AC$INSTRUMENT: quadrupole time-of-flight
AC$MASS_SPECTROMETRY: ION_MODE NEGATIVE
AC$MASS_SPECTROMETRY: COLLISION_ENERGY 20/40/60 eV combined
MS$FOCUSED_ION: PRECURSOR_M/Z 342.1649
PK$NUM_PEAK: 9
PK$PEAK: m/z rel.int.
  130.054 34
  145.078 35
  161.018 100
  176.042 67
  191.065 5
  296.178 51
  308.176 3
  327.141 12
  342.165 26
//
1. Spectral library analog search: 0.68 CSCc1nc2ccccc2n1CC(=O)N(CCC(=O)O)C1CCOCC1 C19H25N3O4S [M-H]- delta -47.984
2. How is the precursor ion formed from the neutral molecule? [M-H]-
3. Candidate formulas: C19H25N3OS (+1.0 ppm), C13H27F2N3O3S (-5.7 ppm), C12H30N3O4PS (+7.9 ppm); 43 CHNOPSFCl formulas within 10 ppm
4. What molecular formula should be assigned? C19H25N3OS
5. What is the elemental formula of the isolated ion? C19H24N3OS-
6. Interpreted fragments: 296.178 C18H22N3O-; 176.042 C9H8N2S-; 161.018 C8H5N2S-
7. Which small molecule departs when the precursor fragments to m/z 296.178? CH2S
8. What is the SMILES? CSCc1nc2ccccc2n1CC(=O)NCCC1=CCCCC1
